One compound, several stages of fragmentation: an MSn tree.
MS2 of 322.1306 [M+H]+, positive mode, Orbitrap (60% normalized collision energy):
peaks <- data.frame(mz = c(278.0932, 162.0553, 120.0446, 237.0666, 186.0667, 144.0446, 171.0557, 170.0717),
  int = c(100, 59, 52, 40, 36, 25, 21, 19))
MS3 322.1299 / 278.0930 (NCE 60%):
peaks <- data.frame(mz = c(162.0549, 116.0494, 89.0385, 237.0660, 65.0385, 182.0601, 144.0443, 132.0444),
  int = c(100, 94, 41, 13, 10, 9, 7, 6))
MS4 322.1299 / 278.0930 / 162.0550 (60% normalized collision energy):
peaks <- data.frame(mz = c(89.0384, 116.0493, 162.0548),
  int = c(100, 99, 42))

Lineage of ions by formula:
C17H16N5O2+, minus CH4N2 gives C16H12N3O2+
1. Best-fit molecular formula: C17H15N5O2
2. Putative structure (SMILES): NC(=O)c1ccccc1Nc1ccnc(Nc2cccc(O)c2)n1
